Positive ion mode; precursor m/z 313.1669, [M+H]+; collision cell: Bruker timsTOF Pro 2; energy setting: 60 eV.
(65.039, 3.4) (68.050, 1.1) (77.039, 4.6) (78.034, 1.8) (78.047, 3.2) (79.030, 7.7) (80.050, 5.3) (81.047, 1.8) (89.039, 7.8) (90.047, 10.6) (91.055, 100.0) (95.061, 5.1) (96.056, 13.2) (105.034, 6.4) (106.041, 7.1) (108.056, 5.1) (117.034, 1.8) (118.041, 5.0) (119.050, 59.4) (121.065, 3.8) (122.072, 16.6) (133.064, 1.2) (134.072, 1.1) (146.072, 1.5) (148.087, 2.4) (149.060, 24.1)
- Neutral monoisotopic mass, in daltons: 312.1586
- Best-fit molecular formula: C17H20N4O2
- Formula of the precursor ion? C17H21N4O2+
- Degree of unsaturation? 10
- Give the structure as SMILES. COC(=O)c1cccc(CN2CCN(c3ncccn3)CC2)c1
- Compound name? methyl 3-{[4-(pyrimidin-2-yl)piperazin-1-yl]methyl}benzoate
